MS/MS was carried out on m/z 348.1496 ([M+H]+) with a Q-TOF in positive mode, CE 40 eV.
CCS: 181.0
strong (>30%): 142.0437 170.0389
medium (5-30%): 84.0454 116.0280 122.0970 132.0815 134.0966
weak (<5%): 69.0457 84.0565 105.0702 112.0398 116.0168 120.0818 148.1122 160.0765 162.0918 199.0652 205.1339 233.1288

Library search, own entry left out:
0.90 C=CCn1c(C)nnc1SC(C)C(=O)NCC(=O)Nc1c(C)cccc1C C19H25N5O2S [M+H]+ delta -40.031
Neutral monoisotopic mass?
347.1416
From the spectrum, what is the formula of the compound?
C16H21N5O2S
Unsaturation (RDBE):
9
What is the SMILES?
Cc1cccc(C)c1NC(=O)CNC(=O)C(C)Sc1nncn1C
